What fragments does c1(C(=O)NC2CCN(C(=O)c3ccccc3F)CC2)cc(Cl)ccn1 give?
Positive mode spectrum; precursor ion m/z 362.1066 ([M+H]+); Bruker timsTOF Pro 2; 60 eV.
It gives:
30-100%: 123.0247 [C7H4FO+] / 95.0301 [C6H4F+] | 5-30%: 75.0245 | 0-5%: 74.0163 / 111.9957
CCS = 177.0
